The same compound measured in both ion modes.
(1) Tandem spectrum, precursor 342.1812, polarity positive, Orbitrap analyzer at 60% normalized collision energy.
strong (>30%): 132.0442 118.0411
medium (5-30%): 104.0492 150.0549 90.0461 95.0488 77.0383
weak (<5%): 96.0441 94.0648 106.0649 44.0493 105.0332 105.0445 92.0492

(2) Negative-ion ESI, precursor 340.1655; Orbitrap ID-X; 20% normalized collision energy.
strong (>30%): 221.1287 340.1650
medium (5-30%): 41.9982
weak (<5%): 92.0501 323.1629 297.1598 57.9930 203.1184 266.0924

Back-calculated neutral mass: 341.1739 from 342.1812 as [M+H]+; 341.1728 from 340.1655 as [M-H]-.
FORMULA: C19H23N3O3
FRAGMENTS: from the [M+H]+ precursor, 150.0549 C8H8NO2+; 132.0442 C8H6NO+; 104.0492 C7H6N+; 95.0488 C6H7O+; 90.0461 C7H6+
CLASS: Benzenoids > Benzene and substituted derivatives > N-phenylureas
SMILES: CCCCN(Cc1ccc(C(=O)NO)cc1)C(=O)Nc1ccccc1
NAME: Nexturastat A
